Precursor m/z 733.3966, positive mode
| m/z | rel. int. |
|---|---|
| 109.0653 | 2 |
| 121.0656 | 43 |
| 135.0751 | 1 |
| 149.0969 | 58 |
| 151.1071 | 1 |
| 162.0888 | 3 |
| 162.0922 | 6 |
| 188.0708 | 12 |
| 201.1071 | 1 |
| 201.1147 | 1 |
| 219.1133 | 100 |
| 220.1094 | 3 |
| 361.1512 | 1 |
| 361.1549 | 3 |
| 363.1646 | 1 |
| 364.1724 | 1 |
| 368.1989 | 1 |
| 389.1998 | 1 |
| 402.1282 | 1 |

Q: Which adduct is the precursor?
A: [2M+H]+
Q: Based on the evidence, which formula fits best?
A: C22H26N2O3
Q: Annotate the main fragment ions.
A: 219.1133 C12H15N2O2+, 149.0969 C10H13O+, 121.0656 C8H9O+
Q: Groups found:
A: amide; lactam; methoxy; benzene ring
Q: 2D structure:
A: c1ccc(C(CC)N(C)C(=O)c2ccc3c(c2)CCCC(=O)N3)cc1OC
Q: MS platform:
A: Bruker timsTOF Pro 2
Q: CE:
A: 60 eV
Q: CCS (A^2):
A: 268.6
